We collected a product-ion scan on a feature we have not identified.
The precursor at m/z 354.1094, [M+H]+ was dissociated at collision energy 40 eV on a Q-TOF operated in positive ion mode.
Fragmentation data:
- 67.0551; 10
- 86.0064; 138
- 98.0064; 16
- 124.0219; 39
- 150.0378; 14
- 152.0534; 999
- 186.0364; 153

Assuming [M+H]+, subtracting the adduct gives 354.1094 - 1.0073 = 353.1021 Da for the neutral.
Elemental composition C16H17F2N3O2S (+3.3 ppm, RDBE 9), picked from 91 formulas within 10 ppm.
My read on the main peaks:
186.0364 C8H6F2NO2+, loss of C8H12N2S
124.0219 C6H6NS+, loss of C10H12F2N2O2
86.0064 C3H4NS+, loss of C13H14F2N2O2
Portions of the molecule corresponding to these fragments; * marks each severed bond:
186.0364 *C(=O)c1ccc(OCC(F)F)nc1
86.0064 *c1nccs1
Pretty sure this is O=C(NC1(c2nccs2)CCCC1)c1ccc(OCC(F)F)nc1 - formula checks out as C16H17F2N3O2S.
